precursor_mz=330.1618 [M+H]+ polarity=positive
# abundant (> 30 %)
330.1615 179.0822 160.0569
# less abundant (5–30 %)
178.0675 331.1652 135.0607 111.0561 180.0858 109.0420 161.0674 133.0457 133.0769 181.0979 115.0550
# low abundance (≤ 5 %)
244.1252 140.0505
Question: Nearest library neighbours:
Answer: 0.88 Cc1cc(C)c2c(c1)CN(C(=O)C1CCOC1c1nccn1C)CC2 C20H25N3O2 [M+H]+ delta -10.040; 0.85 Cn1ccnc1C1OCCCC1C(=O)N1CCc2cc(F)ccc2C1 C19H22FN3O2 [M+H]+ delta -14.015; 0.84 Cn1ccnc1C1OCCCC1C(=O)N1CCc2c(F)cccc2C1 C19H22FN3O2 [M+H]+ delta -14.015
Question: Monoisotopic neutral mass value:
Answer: 329.1540
Question: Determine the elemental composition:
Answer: C18H20FN3O2
Question: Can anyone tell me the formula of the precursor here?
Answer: C18H21FN3O2+
Question: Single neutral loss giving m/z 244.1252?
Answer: C4H6O2
Question: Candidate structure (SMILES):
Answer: Cn1ccnc1C1OCCC1C(=O)N1CCc2cc(F)ccc2C1
Question: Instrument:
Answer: Bruker timsTOF Pro 2
Question: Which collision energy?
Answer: 20/40/60 eV combined
Question: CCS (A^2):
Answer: 176.9
